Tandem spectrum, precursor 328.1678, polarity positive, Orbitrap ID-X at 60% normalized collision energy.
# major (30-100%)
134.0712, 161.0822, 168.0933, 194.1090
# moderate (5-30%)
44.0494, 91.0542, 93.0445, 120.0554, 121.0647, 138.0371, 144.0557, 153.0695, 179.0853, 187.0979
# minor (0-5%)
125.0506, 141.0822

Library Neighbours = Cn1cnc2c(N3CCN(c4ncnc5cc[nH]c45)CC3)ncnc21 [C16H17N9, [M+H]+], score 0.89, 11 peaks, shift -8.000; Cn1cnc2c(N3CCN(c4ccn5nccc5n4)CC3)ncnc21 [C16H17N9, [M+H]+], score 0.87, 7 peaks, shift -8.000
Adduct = [M+H]+
Formula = C16H18FN7
Smiles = CCc1ncnc(N2CCN(c3ncnc4cc[nH]c34)CC2)c1F
